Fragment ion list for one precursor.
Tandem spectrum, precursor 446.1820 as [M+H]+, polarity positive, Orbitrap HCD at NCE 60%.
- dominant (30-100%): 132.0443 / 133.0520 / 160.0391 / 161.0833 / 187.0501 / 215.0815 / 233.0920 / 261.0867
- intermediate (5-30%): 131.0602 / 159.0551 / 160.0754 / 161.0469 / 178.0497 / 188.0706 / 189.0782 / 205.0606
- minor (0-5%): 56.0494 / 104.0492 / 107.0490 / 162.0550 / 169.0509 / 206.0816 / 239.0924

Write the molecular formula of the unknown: C24H23N5O4. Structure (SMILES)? CCOc1ccc(-n2ccc(=O)c(C(=O)Nc3c(C)n(C)n(-c4ccccc4)c3=O)n2)cc1.
